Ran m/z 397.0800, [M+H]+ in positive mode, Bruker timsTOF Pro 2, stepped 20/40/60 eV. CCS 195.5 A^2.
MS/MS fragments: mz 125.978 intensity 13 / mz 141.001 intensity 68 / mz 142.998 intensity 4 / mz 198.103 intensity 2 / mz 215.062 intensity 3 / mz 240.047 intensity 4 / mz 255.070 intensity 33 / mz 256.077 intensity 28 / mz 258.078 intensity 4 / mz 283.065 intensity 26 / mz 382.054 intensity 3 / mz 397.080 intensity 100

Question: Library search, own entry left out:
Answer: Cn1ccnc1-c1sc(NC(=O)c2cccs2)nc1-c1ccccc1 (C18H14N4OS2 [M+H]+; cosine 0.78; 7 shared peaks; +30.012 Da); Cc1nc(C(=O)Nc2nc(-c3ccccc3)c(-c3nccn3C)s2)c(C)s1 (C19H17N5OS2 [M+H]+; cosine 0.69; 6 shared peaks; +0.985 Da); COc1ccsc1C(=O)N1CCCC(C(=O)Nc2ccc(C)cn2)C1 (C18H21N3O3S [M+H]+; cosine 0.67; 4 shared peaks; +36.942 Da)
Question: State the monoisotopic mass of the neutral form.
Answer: 396.0715
Question: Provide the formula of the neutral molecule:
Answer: C19H16N4O2S2
Question: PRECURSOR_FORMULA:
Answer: C19H17N4O2S2+
Question: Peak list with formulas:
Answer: 283.065 C14H11N4OS+, 255.070 C13H11N4S+, 141.001 C6H5O2S+
Question: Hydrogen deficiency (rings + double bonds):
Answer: 14
Question: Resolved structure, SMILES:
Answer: COc1ccsc1C(=O)Nc1nc(-c2ccccc2)c(-c2nccn2C)s1
Question: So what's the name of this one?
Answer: 3-methoxy-N-[5-(1-methyl-1H-imidazol-2-yl)-4-phenyl-1,3-thiazol-2-yl]thiophene-2-carboxamide
